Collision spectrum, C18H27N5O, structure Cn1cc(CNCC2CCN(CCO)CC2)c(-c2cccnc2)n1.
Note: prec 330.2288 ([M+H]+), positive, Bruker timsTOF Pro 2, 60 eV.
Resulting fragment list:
strong (>30%): 105.045 [C6H5N2+] 131.061 [C8H7N2+] 143.061 [C9H7N2+] 145.076 [C9H9N2+] 157.064
medium (5-30%): 104.050 116.050 142.053 [C9H6N2+] 155.060 [C10H7N2+] 156.056 [C9H6N3+] 172.088 [C10H10N3+]
